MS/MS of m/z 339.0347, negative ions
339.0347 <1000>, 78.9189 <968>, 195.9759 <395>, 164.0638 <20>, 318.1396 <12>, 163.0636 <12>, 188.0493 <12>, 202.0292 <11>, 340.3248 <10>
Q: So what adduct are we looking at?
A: [M-H]-
Q: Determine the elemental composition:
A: C14H17BrN2O3
Q: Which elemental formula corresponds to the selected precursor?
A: C14H16BrN2O3-
Q: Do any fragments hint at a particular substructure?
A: 78.9189 = bromide
Q: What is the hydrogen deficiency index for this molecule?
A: 7
Q: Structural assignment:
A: O=C(NCC1COCCO1)c1cc(Br)cnc1C1CC1
Q: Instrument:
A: Bruker timsTOF Pro 2
Q: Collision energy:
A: stepped 20/40/60 eV
Q: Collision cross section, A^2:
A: 175.1
